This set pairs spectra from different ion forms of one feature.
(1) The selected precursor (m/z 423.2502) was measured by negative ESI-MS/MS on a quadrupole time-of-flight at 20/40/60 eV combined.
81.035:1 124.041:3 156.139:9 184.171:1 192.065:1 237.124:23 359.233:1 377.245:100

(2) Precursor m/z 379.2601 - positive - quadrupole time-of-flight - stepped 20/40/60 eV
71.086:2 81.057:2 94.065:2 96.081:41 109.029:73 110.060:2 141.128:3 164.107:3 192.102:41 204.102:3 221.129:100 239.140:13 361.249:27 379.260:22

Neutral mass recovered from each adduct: 378.2520 from 423.2502 as [M+HCOO]-, 378.2528 from 379.2601 as [M+H]+.
{"formula": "C21H34N2O4", "fragments": "from the [M+HCOO]- precursor, 377.245 C21H33N2O4-, 237.124 C12H17N2O3-, 156.139 C9H18NO-", "smiles": "CCC(CC(=O)N1CCC(O)(CNC(=O)c2occc2C)CC1)C(C)(C)C"}
